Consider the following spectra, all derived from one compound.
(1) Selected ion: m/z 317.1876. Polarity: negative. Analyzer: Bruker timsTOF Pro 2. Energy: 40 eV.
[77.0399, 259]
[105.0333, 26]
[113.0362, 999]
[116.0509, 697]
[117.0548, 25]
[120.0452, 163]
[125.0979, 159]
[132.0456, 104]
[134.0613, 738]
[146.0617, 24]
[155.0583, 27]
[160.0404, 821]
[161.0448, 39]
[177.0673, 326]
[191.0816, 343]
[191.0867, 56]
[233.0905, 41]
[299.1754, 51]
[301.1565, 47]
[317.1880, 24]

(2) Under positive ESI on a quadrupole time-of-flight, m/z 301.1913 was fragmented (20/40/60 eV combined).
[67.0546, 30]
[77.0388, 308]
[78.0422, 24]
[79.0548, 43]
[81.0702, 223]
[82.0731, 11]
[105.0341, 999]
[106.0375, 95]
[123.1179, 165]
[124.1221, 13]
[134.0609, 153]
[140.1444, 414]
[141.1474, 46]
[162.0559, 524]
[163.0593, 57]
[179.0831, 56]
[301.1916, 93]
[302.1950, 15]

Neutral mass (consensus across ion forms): 318.1949 from 317.1876 as [M-H]-, 318.1946 from 301.1913 as [M+H-H2O]+
{"formula": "C18H26N2O3", "fragments": "from the [M-H]- precursor, 191.0816 C10H11N2O2-, 160.0404 C9H6NO2-, 134.0613 C8H8NO-, 116.0509 C8H6N-, 113.0362 C4H5N2O2-", "smiles": "CC(O)(CNC(=O)CNC(=O)c1ccccc1)C1CCCCC1"}
